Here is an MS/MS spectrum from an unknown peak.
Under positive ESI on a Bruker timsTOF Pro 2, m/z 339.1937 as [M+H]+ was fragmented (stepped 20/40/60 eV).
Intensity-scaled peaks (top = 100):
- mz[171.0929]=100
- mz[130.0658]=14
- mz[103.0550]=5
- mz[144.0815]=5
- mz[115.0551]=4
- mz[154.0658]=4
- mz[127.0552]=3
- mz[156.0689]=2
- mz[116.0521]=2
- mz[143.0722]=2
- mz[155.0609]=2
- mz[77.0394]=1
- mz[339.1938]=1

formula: C18H22N6O
smiles: Cn1cc(CN2CCC(O)(Cn3ccnn3)C2)c(-c2ccccc2)n1
